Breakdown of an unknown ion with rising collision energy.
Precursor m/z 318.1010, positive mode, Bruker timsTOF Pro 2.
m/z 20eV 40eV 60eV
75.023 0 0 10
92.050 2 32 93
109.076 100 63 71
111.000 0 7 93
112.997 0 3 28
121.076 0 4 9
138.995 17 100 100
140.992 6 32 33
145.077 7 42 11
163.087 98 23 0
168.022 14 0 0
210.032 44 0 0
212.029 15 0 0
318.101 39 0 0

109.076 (C6H9N2+) rules the low-energy spectrum, and 138.995 (C7H4ClO+) rules the high-energy one.
Ion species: [M+H]+. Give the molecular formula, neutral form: C16H16ClN3O2. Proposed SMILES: Cc1ccc(NC(=O)CCNC(=O)c2ccc(Cl)cc2)nc1.
